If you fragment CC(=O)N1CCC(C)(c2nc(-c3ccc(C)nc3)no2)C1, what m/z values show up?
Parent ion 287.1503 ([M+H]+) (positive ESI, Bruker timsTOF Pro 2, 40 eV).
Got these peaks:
Intense (> 30 %):
84.0815 [C5H10N+] / 119.0613 [C7H7N2+] / 134.0721 [C7H8N3+] / 135.0559 [C7H7N2O+]
Moderate (5–30 %):
112.0765 [C6H10NO+] / 188.1187 [C11H14N3+] / 202.0983 [C11H12N3O+] / 245.1409 [C13H17N4O+]
Faint (≤ 5 %):
82.0662 [C5H8N+] / 92.0504 [C6H6N+] / 93.0579 [C6H7N+]
